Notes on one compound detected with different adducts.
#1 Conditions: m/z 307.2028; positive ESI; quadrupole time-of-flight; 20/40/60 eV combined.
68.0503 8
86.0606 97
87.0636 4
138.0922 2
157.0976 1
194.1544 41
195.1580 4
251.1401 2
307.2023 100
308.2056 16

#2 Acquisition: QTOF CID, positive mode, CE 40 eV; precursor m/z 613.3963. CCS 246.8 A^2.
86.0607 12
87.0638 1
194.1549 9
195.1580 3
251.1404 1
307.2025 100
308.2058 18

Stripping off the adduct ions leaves 306.1955 from 307.2028 as [M+H]+, 306.1945 from 613.3963 as [2M+H]+.
Formula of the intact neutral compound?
C17H26N2O3
What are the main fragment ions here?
from the [2M+H]+ precursor, 307.2025 C17H27N2O3+, 194.1549 C12H20NO+, 86.0607 C4H8NO+
Tentative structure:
CC(C)(C)c1ccc(OCCNC(=O)C2CC(O)CN2)cc1
